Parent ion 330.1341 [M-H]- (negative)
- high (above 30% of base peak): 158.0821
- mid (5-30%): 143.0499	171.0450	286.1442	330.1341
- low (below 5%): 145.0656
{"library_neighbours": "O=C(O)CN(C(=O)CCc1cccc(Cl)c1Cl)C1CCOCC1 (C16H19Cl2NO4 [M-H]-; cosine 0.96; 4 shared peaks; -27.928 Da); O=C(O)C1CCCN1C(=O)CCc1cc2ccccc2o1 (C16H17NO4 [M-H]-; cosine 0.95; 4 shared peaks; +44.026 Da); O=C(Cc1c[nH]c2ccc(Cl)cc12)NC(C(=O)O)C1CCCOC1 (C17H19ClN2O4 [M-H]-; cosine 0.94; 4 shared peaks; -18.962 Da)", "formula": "C18H21NO5", "fragments": "286.1442 C17H20NO3-, 171.0450 C11H7O2-, 158.0821 C7H12NO3-, 143.0499 C10H7O-", "neutral_losses": "CO2 (carbon dioxide) to 286.1442", "smiles": "CC(C(=O)N(CC(=O)O)C1CCOCC1)c1cc2ccccc2o1", "instrument": "Bruker timsTOF Pro 2", "collision_energy": "stepped 20/40/60 eV", "ccs": "198.3"}
